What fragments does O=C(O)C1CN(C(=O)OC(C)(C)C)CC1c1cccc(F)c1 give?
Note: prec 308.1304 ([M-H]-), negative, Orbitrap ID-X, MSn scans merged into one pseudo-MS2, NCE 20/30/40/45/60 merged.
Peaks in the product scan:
mz_values = { 308.130, 208.078, 200.071, 164.088, 135.061, 133.046, 57.034, 41.998 };
intensity_values = { 100, 60, 13, 15, 78, 19, 17, 28 };
